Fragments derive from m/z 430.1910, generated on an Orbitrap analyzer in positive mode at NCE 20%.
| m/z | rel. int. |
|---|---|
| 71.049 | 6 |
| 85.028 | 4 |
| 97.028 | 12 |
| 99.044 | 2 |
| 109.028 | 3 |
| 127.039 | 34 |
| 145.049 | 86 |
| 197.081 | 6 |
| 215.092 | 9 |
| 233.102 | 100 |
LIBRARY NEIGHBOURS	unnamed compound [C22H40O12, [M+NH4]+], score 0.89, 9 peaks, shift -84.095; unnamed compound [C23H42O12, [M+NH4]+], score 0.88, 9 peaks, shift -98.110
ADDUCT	[M+NH4]+
NEUTRAL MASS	412.1581
FORMULA	C16H28O12
FRAGMENTS	233.102 C10H17O6+; 215.092 C10H15O5+; 197.081 C10H13O4+; 145.049 C6H9O4+; 127.039 C6H7O3+; 97.028 C5H5O2+; 85.028 C4H5O2+; 71.049 C4H7O+
SMILES	CC(C)C(=O)OC1C(O)C(CO)OC(OC2OC(CO)C(O)C(O)C2O)C1O
NAME	alpha-D-Glucopyranoside, alpha-D-glucopyranosyl, 3-(2-methylpropanoate)
